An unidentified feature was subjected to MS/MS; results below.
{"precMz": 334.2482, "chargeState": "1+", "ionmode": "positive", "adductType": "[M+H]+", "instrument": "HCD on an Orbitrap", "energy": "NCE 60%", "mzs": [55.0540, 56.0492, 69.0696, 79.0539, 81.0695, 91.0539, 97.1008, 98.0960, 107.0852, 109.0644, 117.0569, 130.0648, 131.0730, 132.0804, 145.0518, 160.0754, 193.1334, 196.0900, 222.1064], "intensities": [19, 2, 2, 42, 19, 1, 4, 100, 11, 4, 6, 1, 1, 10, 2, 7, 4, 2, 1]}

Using [M+H]+, the arithmetic 334.2482 - 1.0073 gives 333.2409 Da for M.
The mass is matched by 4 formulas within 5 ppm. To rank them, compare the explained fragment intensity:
C19H31N3O2 -2.1 ppm, 99%
C12H28FN9O +2.5 ppm, 88%
C12H31N9S -4.2 ppm, 83%
C14H32ClN7 +0.5 ppm, 65%
Of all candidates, C19H31N3O2 explains the product ions best (-2.1 ppm, RDBE 6).
Formulas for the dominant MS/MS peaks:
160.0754 C10H10NO+, loss of C9H22N2O
132.0804 C9H10N+, loss of C10H22N2O2
109.0644 C7H9O+, loss of C12H23N3O
107.0852 C8H11+, loss of C11H21N3O2
98.0960 C6H12N+, loss of C13H20N2O2
97.1008 C7H13+, loss of C12H19N3O2
81.0695 C6H9+, loss of C13H23N3O2
79.0539 C6H7+, loss of C13H25N3O2
55.0540 C4H7+, loss of C15H25N3O2
Structural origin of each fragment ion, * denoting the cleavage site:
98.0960 *NC1(*)CCCCC1
97.1008 *CCC1CCCC1
81.0695 *CC1CCCC1
79.0539 *C1(*)CCCCC1
The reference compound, CC(C)c1noc(C2(NC(=O)CCC3CCCC3)CCCCC2)n1, has the formula C19H31N3O2.
